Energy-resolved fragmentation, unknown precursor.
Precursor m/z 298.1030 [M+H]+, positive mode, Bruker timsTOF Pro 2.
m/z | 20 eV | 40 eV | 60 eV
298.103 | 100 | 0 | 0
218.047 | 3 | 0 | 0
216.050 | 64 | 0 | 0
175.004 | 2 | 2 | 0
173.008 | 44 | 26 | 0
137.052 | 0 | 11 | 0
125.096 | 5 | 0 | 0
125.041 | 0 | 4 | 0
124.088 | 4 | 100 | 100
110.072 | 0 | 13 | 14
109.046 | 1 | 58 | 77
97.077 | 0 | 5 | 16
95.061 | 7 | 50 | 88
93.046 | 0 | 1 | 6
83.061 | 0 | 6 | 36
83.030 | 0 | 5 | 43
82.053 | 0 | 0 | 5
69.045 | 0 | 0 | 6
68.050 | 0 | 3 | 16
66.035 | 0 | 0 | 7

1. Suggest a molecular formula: C13H16FN3O2S
2. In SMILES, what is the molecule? Cc1ccc(F)c(S(=O)(=O)N(C)Cc2cnn(C)c2)c1
